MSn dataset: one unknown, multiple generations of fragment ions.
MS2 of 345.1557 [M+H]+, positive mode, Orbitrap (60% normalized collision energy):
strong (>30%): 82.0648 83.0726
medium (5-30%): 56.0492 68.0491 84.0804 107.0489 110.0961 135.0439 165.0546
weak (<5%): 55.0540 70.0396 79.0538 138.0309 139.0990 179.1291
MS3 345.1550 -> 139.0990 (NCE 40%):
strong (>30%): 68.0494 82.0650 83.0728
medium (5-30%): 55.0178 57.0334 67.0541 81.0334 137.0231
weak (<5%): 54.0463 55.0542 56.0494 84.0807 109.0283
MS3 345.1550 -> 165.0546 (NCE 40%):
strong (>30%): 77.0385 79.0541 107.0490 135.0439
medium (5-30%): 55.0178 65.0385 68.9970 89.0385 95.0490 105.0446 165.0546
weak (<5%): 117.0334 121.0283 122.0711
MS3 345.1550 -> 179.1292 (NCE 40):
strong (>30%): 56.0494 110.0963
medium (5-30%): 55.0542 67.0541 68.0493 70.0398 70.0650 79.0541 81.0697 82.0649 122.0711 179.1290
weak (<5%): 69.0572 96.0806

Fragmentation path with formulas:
C17H21N4O4+ -(C9H8N3O3)-> C8H13NO+
C17H21N4O4+ -(C8H12N4O)-> C9H9O3+
C17H21N4O4+ -(C8H6O4)-> C9H15N4+
Candidate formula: C17H20N4O4. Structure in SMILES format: CC(Oc1ccc2c(c1)OCO2)C(=O)N1CCC(n2nccn2)CC1.
